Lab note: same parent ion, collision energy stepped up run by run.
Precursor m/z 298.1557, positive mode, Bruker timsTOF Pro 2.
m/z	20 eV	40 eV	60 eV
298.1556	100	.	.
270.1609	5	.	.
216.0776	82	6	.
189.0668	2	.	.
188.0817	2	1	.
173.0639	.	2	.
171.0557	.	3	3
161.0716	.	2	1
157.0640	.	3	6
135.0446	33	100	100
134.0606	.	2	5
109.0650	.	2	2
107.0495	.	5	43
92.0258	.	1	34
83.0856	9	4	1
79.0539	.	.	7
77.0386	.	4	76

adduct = [M+H]+
formula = C17H19N3O2
smiles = c1(OC)ccc(-c2nc(C#N)c(NC3CCCCC3)o2)cc1
